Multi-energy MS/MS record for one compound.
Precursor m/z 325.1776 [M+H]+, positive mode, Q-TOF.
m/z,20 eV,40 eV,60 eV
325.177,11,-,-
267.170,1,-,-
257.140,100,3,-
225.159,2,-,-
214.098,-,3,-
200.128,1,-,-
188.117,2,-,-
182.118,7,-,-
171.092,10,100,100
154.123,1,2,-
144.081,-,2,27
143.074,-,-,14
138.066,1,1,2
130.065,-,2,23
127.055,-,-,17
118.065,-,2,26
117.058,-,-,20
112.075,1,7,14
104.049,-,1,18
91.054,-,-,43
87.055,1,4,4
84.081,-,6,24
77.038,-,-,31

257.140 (C14H17N4O+) is most intense at low collision energy but is overtaken by 171.092 (C11H11N2+) at high collision energy.
Q: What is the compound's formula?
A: C17H20N6O
Q: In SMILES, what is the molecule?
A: n1(-c2ccccc2)ccc(CCNC(=O)NCCn2ccnc2)n1
Q: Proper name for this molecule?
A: 1-[2-(1H-imidazol-1-yl)ethyl]-3-[2-(1-phenyl-1H-pyrazol-3-yl)ethyl]urea
